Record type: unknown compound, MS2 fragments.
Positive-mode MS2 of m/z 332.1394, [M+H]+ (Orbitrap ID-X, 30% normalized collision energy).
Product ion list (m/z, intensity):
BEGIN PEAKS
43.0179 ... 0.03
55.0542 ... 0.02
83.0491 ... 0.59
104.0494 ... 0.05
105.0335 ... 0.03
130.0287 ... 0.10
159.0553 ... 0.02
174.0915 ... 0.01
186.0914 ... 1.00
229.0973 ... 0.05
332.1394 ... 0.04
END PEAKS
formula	C20H17N3O2
smiles	c1(C(=O)NCCc2nc(-c3ccccc3)oc2C)cccc(C#N)c1
